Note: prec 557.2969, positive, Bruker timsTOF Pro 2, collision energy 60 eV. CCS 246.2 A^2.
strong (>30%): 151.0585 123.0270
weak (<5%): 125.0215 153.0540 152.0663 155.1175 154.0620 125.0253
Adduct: [2M+H]+
Formula: C15H22N2OS
Fragments: 151.0585 C9H11S+, 123.0270 C7H7S+
Groups: urea; thioether; benzene ring
Smiles: Cc1ccc(SCCNC(=O)NC2CCCC2)cc1
Name: 3-cyclopentyl-1-{2-[(4-methylphenyl)sulfanyl]ethyl}urea
